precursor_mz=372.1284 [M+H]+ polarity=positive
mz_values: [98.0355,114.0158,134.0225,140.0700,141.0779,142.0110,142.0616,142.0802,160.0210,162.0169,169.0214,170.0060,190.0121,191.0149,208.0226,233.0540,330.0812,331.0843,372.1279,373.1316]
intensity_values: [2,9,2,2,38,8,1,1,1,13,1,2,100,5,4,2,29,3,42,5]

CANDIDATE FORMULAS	C15H16F3N5O3 (+1.6 ppm), C9H18F5N5O5 (-4.5 ppm), C13H13F4N9 (-5.1 ppm), C23H18ClN3 (+5.9 ppm), C14H18FN5O6 (-8.1 ppm); 99 CHNOPSFCl formulas within 10 ppm
FORMULA	C15H16F3N5O3
PRECURSOR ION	C15H17F3N5O3+
FRAGMENTS	330.0812 C12H11F3N5O3+, 190.0121 C7H3F3NO2+, 162.0169 C6H3F3NO+
NEUTRAL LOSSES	C3H6 (propene) to 330.0812
GROUPS	amide, pyridine, trifluoromethyl
SMILES	CC(C)Oc1nc(C(F)(F)F)ccc1C(=O)N1CCn2c(n[nH]c2=O)C1
INSTRUMENT	Bruker timsTOF Pro 2
COLLISION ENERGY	20/40/60 eV combined
CCS	185.2
